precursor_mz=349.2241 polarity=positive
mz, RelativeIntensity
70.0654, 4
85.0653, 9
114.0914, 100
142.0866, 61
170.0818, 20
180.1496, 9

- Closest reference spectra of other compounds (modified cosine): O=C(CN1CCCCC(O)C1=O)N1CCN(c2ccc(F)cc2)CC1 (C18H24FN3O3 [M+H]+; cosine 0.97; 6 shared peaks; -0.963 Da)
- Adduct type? [M+H]+
- What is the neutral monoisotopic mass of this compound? 348.2161
- Give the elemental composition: C18H28N4O3
- Which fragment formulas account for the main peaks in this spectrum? 180.1496 C10H18N3+; 170.0818 C8H12NO3+; 142.0866 C7H12NO2+; 114.0914 C6H12NO+; 85.0653 C5H9O+
- Loss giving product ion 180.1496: C8H11NO3
- SMILES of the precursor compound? c1(C2CCN(C(=O)CN3CCCCC(O)C3=O)CC2)ccnn1CC
- Instrument: Bruker timsTOF Pro 2
- Energy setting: 40 eV
- Collision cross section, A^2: 176.9
